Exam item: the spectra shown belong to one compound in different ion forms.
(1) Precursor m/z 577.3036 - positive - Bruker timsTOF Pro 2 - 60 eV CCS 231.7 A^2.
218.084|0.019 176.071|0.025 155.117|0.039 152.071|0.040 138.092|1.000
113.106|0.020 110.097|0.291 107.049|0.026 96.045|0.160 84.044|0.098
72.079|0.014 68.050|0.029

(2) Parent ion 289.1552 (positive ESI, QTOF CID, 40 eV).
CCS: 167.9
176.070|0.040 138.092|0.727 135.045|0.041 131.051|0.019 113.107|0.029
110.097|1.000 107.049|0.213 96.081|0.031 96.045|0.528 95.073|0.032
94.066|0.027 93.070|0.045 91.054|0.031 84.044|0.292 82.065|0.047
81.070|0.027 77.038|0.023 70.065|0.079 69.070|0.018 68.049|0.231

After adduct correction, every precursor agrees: 288.1482 from 577.3036 as [2M+H]+, 288.1479 from 289.1552 as [M+H]+.
FORMULA	C16H20N2O3
FRAGMENTS	from the [M+H]+ precursor, 138.092 C8H12NO+, 110.097 C7H12N+, 96.045 C5H6NO+, 84.044 C4H6NO+, 68.049 C4H6N+
SMILES	CC1CC1N1CC(NC(=O)Cc2ccccc2O)CC1=O
